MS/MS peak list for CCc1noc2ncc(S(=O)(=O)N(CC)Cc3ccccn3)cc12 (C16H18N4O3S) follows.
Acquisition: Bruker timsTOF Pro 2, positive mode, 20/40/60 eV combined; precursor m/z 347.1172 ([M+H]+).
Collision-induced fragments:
above 30% of base peak:
92.0497 93.0574 347.1180
5-30%:
135.0920 199.0542 319.0862
